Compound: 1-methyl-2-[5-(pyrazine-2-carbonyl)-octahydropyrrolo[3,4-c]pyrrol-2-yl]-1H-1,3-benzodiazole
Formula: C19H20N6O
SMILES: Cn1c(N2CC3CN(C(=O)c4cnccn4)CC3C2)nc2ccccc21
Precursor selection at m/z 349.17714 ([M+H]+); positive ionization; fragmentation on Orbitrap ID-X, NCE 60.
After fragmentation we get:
major, over 30%: [97.03919 / 148.08629 / 160.08632 / 198.10197 / 349.17679]
moderate, 5 to 30%: [79.02851 / 94.06466 / 125.03419 / 174.10228]
